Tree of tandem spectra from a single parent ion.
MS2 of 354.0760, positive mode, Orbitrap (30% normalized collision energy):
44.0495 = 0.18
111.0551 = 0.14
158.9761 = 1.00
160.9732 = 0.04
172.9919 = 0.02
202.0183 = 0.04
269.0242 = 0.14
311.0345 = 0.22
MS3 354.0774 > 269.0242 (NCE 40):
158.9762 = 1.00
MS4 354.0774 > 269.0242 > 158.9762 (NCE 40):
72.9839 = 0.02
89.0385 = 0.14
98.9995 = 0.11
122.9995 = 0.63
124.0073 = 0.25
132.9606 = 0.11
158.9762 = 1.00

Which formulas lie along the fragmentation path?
C16H18Cl2N3O2+ -(C4H7NO)-> C12H11Cl2N2O+ -(C5H6N2O)-> C7H5Cl2+
Adduct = [M+H]+
Formula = C16H17Cl2N3O2
Smiles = CC(N)CC(=O)Nc1ccc(=O)n(Cc2ccc(Cl)c(Cl)c2)c1
